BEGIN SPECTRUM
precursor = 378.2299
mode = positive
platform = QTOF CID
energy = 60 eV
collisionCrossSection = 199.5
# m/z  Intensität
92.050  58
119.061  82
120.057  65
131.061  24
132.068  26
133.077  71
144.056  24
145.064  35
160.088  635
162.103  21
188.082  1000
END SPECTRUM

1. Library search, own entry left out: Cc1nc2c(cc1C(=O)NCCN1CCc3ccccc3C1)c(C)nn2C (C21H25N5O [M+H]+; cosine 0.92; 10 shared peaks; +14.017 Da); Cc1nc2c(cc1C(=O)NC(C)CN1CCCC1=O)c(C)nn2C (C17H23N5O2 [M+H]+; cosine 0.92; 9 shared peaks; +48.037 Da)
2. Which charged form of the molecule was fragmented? [M+H]+
3. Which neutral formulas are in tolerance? C16H32ClF4N3 (+1.4 ppm), C22H27N5O (+2.8 ppm), C16H29F2N5O3 (-3.2 ppm); 32 CHNOPSFCl formulas within 10 ppm
4. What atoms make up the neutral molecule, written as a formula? C22H27N5O
5. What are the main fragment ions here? 188.082 C10H10N3O+; 160.088 C9H10N3+
6. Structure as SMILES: Cc1nc2c(cc1C(=O)NCC(C)N1CCc3ccccc3C1)c(C)nn2C
